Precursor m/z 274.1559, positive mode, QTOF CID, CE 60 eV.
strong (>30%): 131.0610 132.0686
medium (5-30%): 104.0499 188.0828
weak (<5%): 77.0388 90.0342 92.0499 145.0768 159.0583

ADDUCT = [M+H]+
FORMULA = C15H19N3O2
SMILES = Cn1cnc2cc(C(=O)N3CC(C(C)(C)O)C3)ccc21
NAME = 2-[1-(1-methyl-1H-1,3-benzodiazole-5-carbonyl)azetidin-3-yl]propan-2-ol
